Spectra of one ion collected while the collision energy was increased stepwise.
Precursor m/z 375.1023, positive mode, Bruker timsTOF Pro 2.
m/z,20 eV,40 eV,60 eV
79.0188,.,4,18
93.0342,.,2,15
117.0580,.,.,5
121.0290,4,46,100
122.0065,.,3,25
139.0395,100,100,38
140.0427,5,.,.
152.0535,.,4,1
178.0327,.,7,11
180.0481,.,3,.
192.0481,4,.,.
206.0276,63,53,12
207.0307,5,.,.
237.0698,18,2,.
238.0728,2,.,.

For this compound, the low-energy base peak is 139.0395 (C7H7O3+) and the high-energy base peak is 121.0290 (C7H5O2+).
adduct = [M+H]+
formula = C18H18N2O5S
smiles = Cc1oc(CN(C)C(=O)c2ccc3c(c2)NC(=O)C(C)S3)cc1C(=O)O
